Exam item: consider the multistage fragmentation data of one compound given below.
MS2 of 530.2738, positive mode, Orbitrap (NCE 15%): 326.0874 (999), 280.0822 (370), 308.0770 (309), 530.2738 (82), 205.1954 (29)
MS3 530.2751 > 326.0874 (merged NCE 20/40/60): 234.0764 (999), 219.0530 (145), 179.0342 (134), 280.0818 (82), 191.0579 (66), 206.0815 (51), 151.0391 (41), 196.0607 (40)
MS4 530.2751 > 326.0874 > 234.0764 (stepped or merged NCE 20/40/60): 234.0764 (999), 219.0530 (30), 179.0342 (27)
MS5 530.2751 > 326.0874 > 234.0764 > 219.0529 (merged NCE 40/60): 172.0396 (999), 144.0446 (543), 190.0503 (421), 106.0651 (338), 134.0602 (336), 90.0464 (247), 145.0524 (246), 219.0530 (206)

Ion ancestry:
C29H40NO8+ -(C15H24)-> C14H16NO8+ -(C2H4O4)-> C12H12NO4+ -(CH3)-> C11H9NO4+
1. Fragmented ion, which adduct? [M+H]+
2. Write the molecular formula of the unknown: C29H39NO8
3. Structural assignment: COc1cc2c(c(O)c1OCC=C(C)CCC=C(C)CCC=C(C)C)CN(C(CCC(=O)O)C(=O)O)C2=O
